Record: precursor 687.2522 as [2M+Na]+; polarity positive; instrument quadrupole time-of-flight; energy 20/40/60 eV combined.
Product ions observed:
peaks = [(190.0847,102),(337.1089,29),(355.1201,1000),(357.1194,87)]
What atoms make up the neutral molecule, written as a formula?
C16H20N4O2S
Formula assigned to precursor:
C32H40N8NaO4S2+
Identify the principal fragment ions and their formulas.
355.1201 C16H20N4NaO2S+
Which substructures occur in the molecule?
amide; lactam; thiazole
Deduced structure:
c1(-c2csc(NC(=O)CN3CCCCCCC3=O)n2)ccc[nH]1
